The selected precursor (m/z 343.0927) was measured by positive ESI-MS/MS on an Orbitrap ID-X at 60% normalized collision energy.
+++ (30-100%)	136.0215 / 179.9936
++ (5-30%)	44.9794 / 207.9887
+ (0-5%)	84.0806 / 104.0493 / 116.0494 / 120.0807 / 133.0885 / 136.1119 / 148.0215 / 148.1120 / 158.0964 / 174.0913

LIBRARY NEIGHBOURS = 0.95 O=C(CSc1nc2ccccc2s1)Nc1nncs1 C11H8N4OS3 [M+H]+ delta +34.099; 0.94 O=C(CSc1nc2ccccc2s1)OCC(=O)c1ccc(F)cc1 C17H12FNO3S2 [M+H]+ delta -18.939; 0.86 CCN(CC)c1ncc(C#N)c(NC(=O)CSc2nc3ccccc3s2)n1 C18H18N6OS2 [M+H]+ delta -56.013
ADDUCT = [M+H]+
NEUTRAL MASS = 342.0861
FORMULA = C18H18N2OS2
SMILES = CCc1cccc(C)c1NC(=O)CSc1nc2ccccc2s1
NAME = 2-(1,3-benzothiazol-2-ylsulfanyl)-N-(2-ethyl-6-methylphenyl)acetamide
